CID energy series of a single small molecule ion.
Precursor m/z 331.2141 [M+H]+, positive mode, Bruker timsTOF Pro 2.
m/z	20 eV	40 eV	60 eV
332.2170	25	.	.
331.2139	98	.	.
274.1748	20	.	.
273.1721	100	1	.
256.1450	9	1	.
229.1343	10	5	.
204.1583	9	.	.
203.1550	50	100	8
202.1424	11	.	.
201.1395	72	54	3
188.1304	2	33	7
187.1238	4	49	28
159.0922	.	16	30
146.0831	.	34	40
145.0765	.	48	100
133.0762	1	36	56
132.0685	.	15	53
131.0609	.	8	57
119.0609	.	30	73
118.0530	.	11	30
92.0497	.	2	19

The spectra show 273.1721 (C15H21N4O+) as the strongest signal at low energy, with 145.0765 (C9H9N2+) taking its place at high energy.
Assign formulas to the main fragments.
273.1721 C15H21N4O+; 203.1550 C13H19N2+; 201.1395 C13H17N2+; 188.1304 C12H16N2+; 187.1238 C12H15N2+; 159.0922 C10H11N2+; 145.0765 C9H9N2+; 133.0762 C8H9N2+
Anyone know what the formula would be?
C18H26N4O2
Assigned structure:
COC(C)c1noc(CNc2ccccc2N2CCCCCC2)n1
